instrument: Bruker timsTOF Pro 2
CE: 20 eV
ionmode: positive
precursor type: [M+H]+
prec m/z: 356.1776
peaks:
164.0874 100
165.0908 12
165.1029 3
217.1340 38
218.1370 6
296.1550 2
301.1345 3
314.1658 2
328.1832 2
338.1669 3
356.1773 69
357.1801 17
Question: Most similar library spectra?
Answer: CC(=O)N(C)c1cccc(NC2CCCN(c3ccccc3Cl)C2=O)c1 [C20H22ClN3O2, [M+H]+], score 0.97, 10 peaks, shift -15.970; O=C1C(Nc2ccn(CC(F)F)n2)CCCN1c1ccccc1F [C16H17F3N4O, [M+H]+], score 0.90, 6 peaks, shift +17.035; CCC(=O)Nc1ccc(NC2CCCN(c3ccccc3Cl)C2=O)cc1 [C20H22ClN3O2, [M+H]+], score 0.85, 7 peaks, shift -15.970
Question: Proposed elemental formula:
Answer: C20H22FN3O2
Question: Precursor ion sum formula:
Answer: C20H23FN3O2+
Question: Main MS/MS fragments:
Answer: 338.1669 C20H21FN3O+; 217.1340 C13H17N2O+; 164.0874 C10H11FN+
Question: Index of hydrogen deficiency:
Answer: 11
Question: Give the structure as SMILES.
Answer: CC(=O)N(C)c1cccc(NC2CCCN(c3ccccc3F)C2=O)c1
